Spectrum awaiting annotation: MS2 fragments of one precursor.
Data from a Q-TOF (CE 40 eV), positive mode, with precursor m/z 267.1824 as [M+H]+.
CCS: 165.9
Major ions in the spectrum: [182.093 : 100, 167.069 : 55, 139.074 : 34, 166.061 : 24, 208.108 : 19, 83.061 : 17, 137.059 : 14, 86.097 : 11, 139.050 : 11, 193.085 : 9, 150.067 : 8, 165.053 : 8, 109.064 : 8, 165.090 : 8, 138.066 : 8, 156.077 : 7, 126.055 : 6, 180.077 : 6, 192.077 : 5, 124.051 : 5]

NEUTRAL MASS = 266.1743
FORMULA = C13H22N4O2
RDBE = 5
SMILES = COc1cc(OC)nc(N2CCN(C(C)C)CC2)n1
